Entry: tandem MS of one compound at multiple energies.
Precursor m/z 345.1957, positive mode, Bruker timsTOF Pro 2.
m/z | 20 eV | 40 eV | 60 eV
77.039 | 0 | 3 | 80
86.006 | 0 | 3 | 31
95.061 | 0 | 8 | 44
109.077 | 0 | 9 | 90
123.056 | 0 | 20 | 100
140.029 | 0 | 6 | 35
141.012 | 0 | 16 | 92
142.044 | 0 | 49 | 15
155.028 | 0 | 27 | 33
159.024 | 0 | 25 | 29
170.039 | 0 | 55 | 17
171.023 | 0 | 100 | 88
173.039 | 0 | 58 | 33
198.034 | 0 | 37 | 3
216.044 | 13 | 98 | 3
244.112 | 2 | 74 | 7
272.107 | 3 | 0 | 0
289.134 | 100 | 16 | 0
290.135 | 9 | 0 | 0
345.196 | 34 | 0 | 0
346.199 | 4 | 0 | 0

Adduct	[M+H]+
Fragments	289.134 C11H21N4O3S+, 244.112 C10H18N3O2S+, 170.039 C6H8N3OS+, 155.028 C6H7N2OS+, 141.012 C5H5N2OS+, 109.077 C6H9N2+, 95.061 C5H7N2+, 86.006 C3H4NS+
Formula	C15H28N4O3S
Smiles	CCN(CC)S(=O)(=O)c1c(C)nn(CC(=O)NC(C)(C)C)c1C
